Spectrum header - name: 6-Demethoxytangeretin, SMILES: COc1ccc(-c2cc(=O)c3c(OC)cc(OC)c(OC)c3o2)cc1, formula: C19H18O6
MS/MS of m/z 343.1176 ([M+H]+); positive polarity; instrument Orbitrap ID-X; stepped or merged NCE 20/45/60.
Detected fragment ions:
STRONG (above 30% of base peak): 153.018 [C7H5O4+]	285.077 [C16H13O5+]	313.072 [C17H13O6+]	343.118 [C19H19O6+] | MEDIUM (5-30%): 133.065	135.044	171.029	181.013	199.024 | WEAK (below 5%): 125.023	211.076	242.058	243.066	255.066	257.082	270.054	283.061 [C16H11O5+]	284.069 [C16H12O5+]	299.092 [C17H15O5+]	328.095 [C18H16O6+]
